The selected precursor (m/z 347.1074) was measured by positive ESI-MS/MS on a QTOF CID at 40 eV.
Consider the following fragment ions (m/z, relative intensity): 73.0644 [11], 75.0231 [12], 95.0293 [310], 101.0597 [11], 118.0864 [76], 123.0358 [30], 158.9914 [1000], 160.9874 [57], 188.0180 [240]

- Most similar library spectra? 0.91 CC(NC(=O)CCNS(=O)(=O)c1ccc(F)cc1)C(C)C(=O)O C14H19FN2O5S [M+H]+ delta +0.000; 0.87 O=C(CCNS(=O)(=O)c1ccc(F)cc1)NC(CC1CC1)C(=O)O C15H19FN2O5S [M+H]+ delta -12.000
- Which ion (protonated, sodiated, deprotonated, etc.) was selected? [M+H]+
- Possible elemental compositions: C14H16F6O3 (-0.7 ppm), C14H19FN2O5S (+0.7 ppm), C22H15FO3 (-1.2 ppm); 93 CHNOPSFCl formulas within 10 ppm
- From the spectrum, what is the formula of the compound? C14H19FN2O5S
- Product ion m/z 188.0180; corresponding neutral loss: C7H13NO3
- Structure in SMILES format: COC(=O)C(C)(C)NC(=O)CCNS(=O)(=O)c1ccc(F)cc1
